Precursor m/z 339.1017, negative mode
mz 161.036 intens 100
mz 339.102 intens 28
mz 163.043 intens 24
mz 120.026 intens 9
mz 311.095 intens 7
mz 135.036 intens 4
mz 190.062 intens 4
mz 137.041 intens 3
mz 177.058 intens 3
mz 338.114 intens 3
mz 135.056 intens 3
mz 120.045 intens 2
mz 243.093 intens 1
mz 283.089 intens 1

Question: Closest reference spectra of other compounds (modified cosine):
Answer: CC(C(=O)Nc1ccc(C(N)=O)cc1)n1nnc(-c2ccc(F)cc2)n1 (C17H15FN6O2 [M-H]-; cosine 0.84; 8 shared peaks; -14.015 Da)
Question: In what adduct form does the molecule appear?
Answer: [M-H]-
Question: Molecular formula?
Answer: C16H13FN6O2
Question: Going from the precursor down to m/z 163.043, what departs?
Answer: C9H8N2O2
Question: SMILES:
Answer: NC(=O)c1ccc(NC(=O)Cn2nnc(-c3cccc(F)c3)n2)cc1
Question: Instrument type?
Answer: Bruker timsTOF Pro 2
Question: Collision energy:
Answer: 20 eV
Question: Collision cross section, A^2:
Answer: 186.1
